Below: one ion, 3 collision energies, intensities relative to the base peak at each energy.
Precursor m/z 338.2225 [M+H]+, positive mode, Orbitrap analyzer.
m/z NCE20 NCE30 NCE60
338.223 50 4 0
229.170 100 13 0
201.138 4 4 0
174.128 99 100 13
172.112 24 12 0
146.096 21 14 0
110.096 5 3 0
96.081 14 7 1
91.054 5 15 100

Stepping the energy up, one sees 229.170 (C15H21N2+) lose its lead to 91.054 (C7H7+).
{"fragments": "229.170 C15H21N2+, 174.128 C12H16N+, 172.112 C12H14N+, 146.096 C10H12N+, 96.081 C6H10N+, 91.054 C7H7+", "formula": "C21H27N3O", "smiles": "Cc1cc(OC2CN(C3CCN(Cc4ccccc4)CC3)C2)ccn1"}
